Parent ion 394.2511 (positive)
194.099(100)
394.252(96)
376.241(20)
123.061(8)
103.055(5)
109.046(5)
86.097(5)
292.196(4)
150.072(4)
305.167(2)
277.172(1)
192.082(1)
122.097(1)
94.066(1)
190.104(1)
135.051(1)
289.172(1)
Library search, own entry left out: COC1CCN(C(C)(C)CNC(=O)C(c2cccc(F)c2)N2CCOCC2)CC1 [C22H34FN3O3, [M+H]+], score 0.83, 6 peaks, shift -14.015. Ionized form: [M+H]+. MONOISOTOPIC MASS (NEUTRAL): 393.2428. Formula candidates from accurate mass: C14H32FN9OS (+0.9 ppm), C19H37FNO4P (-1.5 ppm), C21H32FN3O3 (+2.7 ppm), C11H30F3N9O3 (+3.7 ppm), C21H32F5N (-4.2 ppm); 37 CHNOPSFCl formulas within 10 ppm. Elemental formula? C21H32FN3O3. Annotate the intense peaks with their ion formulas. 376.241 C21H31FN3O2+; 194.099 C11H13FNO+; 109.046 C7H6F+. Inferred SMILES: CC(C)N1CCC(O)(CNC(=O)C(c2ccccc2F)N2CCOCC2)CC1. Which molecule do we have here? 2-(2-fluorophenyl)-N-{[4-hydroxy-1-(propan-2-yl)piperidin-4-yl]methyl}-2-(morpholin-4-yl)acetamide. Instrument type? Bruker timsTOF Pro 2. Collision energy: 20/40/60 eV combined. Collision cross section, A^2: 196.6.
